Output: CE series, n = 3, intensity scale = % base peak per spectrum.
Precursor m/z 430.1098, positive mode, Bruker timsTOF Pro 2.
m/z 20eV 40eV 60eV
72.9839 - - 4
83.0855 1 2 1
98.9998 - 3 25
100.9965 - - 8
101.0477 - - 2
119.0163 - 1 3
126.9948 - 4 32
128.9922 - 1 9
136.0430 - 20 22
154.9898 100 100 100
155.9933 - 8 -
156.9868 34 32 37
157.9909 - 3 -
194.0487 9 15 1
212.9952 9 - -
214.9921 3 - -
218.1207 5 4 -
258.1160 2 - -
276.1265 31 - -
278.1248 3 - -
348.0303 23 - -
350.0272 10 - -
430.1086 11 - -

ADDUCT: [M+H]+
FRAGMENTS: 348.0303 C13H15ClNO6S+, 276.1265 C12H22NO4S+, 194.0487 C6H12NO4S+, 154.9898 C7H4ClO2+, 136.0430 C4H10NO2S+, 126.9948 C6H4ClO+, 98.9998 C5H4Cl+
FORMULA: C19H24ClNO6S
NAME: [cyclohexyl(1,1-dioxo-1lambda6-thiolan-3-yl)carbamoyl]methyl 5-chloro-2-hydroxybenzoate
SMILES: O=C(OCC(=O)N(C1CCCCC1)C1CCS(=O)(=O)C1)c1cc(Cl)ccc1O
